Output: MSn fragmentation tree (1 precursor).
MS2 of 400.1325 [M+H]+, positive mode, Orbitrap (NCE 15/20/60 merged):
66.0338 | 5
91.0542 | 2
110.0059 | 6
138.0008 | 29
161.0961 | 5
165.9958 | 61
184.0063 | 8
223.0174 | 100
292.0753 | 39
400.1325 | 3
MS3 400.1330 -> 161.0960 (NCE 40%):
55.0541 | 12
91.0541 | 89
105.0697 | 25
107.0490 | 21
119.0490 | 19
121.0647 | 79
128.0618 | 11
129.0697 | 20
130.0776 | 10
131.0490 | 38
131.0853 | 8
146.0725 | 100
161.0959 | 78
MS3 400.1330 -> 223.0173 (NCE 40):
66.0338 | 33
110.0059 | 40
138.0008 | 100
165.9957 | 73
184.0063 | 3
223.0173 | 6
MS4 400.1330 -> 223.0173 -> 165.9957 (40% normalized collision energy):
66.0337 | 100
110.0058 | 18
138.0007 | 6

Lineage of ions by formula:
C20H22N3O4S+ -(C9H9N3O3S)-> C11H13O+
C20H22N3O4S+ -(C11H15NO)-> C9H7N2O3S+ -(C2H3NO)-> C7H4NO2S+
Based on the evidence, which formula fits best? C20H21N3O4S
Write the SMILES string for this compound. COc1ccc(C2CCCN2C(=O)c2cc3c(=O)n(C)c(=O)n(C)c3s2)cc1
